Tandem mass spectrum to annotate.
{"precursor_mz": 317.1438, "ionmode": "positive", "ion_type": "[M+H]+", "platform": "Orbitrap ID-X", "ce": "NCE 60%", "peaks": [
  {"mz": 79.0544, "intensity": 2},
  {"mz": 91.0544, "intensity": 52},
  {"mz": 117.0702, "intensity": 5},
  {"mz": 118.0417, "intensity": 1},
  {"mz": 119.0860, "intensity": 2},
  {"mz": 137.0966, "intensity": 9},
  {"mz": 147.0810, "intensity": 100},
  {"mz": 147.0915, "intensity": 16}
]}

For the [M+H]+ case the neutral comes to 317.1438 - 1.0073 = 316.1365 Da.
Formula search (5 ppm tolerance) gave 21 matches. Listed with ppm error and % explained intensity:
C13H21FN4O2S -1.3 ppm, 92%
C16H26ClO2P +2.0 ppm, 92%
C16H20N4OS +2.3 ppm, 92%
Fragment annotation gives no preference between C16H20N4OS and C16H26ClO2P; C16H20N4OS is the formula (+2.3 ppm, RDBE 9).
MS2 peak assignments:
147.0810 C10H11O+, loss of C6H10N4S
117.0702 C9H9+, loss of C7H12N4OS
91.0544 C7H7+, loss of C9H14N4OS; benzyl/tropylium
Spectrum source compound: C(CC)c1ccc(C(=O)N2CCN(c3cnsn3)CC2)cc1, C16H20N4OS.
